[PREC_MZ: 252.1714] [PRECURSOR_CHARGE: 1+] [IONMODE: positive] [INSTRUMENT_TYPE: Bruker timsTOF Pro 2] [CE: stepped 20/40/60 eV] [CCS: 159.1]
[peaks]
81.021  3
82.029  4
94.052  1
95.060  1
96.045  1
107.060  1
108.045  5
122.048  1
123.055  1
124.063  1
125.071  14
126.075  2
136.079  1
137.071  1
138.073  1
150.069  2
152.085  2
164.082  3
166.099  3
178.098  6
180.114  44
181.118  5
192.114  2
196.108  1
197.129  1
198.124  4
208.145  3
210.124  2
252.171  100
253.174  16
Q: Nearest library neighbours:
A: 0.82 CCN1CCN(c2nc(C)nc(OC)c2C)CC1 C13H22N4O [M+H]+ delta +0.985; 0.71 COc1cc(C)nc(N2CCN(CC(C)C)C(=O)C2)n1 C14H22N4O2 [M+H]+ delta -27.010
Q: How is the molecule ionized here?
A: [M+H]+
Q: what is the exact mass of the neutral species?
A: 251.1634
Q: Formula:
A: C13H21N3O2
Q: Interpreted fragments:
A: 180.114 C9H14N3O+; 178.098 C9H12N3O+; 125.071 C6H9N2O+
Q: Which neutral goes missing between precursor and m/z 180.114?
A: C4H8O
Q: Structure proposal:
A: CCC1CN(c2nc(C)nc(OC)c2C)CCO1
Q: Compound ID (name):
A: 2-ethyl-4-(6-methoxy-2,5-dimethylpyrimidin-4-yl)morpholine
